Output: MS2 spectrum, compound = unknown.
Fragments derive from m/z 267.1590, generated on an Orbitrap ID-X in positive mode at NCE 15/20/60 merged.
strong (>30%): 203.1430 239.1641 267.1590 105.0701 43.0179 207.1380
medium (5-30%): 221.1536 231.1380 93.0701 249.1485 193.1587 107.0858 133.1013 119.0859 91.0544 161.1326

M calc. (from [M+H]+): 267.1590 - 1.0073 = 266.1517 Da
Filtering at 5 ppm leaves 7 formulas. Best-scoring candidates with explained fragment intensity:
C15H22O4 -0.3 ppm, 95%
C8H22N6O2S -2.9 ppm, 41%
C9H23N4O3P +3.6 ppm, 76%
Selected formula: C15H22O4 (error -0.3 ppm, RDBE 5).
With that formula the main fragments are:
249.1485 C15H21O3+, loss of water (H2O)
239.1641 C14H23O3+, loss of carbon monoxide (CO)
231.1380 C15H19O2+, loss of two waters (H4O2)
221.1536 C14H21O2+, loss of formic acid (or H2O + CO) (CH2O2)
207.1380 C13H19O2+, loss of C2H4O2
203.1430 C14H19O+, loss of CH4O3
105.0701 C8H9+, loss of C7H14O4
93.0701 C7H9+, loss of C8H14O4
43.0179 C2H3O+, loss of C13H20O3
Substructures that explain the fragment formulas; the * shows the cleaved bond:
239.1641 *OC1OC2(C)CCC3C(C)CCC(C(*)C)C13O2
221.1536 *C(C)C1CCC(C)C2CCC3(C)OC(*)C12O3
What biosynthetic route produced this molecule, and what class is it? Terpenoids; Sesquiterpenoids; Arteminisin
Has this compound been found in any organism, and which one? Artemisia annua, Artemisia carvifolia and 1 more
Assigned: Deoxyartemisinin / C15H22O4 / CC1CCC2C(C)C(=O)OC3OC4(C)CCC1C32O4
